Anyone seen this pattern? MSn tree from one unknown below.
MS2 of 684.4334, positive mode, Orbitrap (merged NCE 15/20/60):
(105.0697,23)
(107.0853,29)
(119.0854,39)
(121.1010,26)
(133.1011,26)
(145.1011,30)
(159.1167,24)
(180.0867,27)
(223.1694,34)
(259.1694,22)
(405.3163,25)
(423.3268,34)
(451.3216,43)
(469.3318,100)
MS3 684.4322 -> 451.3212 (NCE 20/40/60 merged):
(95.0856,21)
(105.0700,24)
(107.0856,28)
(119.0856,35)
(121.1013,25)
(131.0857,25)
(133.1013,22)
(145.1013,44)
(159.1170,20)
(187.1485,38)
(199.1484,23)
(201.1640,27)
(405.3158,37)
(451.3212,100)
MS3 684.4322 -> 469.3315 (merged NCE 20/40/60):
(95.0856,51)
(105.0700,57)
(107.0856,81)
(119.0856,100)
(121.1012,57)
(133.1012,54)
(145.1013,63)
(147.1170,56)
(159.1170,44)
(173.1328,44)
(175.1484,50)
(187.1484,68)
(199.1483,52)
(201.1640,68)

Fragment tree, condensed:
C36H62NO11+ -(C6H19NO8)-> C30H43O3+
C36H62NO11+ -(C6H17NO7)-> C30H45O4+
Which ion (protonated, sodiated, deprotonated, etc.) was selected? [M+NH4]+. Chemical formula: C36H58O11. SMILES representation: CC1(C)CCC2(C(=O)OC3OC(CO)C(O)C(O)C3O)CCC3(C)C(=CCC4C5(C)CC(O)C(O)C(C)(C)C5C(O)CC43C)C2C1O.
